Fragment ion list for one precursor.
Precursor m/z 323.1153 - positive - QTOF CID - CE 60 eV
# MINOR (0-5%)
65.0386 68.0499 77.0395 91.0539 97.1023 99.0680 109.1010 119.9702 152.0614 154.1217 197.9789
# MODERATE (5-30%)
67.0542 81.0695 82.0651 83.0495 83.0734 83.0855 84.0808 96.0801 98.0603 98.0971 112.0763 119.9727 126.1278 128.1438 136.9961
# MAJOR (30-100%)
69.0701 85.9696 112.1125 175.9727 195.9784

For [M+H]+ the neutral molecule weighs 323.1153 - 1.0073 = 322.1080.
There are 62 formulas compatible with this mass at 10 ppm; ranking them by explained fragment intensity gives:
C12H17F3N4OS +1.6 ppm, 99%
C10H20ClN6O2P +2.0 ppm, 92%
C9H18N6O5S +6.5 ppm, 92%
C12H17F3N4OS (+1.6 ppm, RDBE 5) gives the best fit to the product ions.
Given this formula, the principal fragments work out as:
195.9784 C4HF3N3OS+, loss of C8H17N
175.9727 C4F2N3OS+, loss of C8H18FN
112.1125 C7H14N+, loss of C5H4F3N3OS
112.0763 C6H10NO+, loss of C6H8F3N3S
69.0701 C5H9+, loss of C7H9F3N4OS
Observed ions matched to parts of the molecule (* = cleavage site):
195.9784 *C(=O)Nc1nnc(C(F)(F)F)s1
112.0763 *C(=O)N1CCC(*)CC1
Confirmed: CC(C)C1CCN(C(=O)Nc2nnc(C(F)(F)F)s2)CC1 (C12H17F3N4OS).
